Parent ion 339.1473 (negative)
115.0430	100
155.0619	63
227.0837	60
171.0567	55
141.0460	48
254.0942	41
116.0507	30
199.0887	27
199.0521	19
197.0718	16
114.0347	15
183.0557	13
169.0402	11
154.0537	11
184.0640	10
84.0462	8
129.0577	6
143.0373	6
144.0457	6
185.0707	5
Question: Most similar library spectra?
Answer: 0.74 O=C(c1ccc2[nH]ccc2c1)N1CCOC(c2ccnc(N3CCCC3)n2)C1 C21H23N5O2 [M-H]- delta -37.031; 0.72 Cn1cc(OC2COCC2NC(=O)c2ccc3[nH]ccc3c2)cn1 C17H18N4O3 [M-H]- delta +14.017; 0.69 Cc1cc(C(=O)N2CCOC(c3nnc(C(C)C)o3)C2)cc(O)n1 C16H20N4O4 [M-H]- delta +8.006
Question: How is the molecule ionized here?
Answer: [M-H]-
Question: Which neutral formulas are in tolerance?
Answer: C13H23F3N4OS (+0.3 ppm), C9H22FN8O3P (+2.7 ppm), C18H20N4O3 (+3.0 ppm), C13H20F4N4O2 (+6.9 ppm), C15H21F5N2O (-8.3 ppm); 47 CHNOPSFCl formulas within 10 ppm
Question: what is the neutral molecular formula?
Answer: C18H20N4O3
Question: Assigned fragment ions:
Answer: 227.0837 C13H11N2O2-, 199.0887 C12H11N2O-, 199.0521 C11H7N2O2-, 171.0567 C10H7N2O-, 155.0619 C10H7N2-, 141.0460 C9H5N2-, 116.0507 C8H6N-, 115.0430 C8H5N-
Question: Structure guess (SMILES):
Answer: CC(C)c1nnc(C2CN(C(=O)c3ccc4cc[nH]c4c3)CCO2)o1
Question: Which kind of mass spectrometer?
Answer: Bruker timsTOF Pro 2
Question: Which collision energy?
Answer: 60 eV
Question: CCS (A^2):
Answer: 179.0
